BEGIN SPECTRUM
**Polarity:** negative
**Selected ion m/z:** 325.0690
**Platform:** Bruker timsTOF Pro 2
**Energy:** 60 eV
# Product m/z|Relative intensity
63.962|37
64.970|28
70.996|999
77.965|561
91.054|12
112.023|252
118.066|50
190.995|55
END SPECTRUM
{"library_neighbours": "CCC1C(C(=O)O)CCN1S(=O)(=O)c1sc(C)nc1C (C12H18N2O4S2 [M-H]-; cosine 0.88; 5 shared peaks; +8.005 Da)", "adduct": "[M-H]-", "candidate_formulas": "C14H18N2O3S2 (+1.2 ppm), C16H17Cl2FN2 (+3.0 ppm), C19H15FO2S (-4.3 ppm), C7H18F3N4O3PS (-8.1 ppm); 85 CHNOPSFCl formulas within 10 ppm", "formula": "C14H18N2O3S2", "precursor_ion": "C14H17N2O3S2-", "groups": "alcohol; sulfonamide; benzene ring; thiazole", "smiles": "Cc1nc(C)c(S(=O)(=O)NC(CO)Cc2ccccc2)s1"}
